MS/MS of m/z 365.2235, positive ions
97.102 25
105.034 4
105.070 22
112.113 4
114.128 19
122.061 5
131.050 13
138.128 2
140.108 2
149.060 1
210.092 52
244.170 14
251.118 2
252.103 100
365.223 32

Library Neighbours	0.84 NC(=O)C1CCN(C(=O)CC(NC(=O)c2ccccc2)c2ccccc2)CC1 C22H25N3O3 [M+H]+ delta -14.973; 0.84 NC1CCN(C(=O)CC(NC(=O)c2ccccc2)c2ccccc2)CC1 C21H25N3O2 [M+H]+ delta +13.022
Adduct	[M+H]+
Candidate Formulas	C23H28N2O2 (+3.1 ppm), C18H26F2N6 (-6.8 ppm), C20H29F5 (-7.5 ppm), C17H33ClN2O4 (+9.2 ppm); 34 CHNOPSFCl formulas within 10 ppm
Formula	C23H28N2O2
Precursor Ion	C23H29N2O2+
Fragments	252.103 C16H14NO2+, 210.092 C14H12NO+, 97.102 C7H13+
Rdbe	11
Groups	amide; benzene ring
Smiles	O=C(CC(NC(=O)c1ccccc1)c1ccccc1)NC1CCCCCC1
Instrument	Bruker timsTOF Pro 2
Collision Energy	20 eV
Ccs	200.5
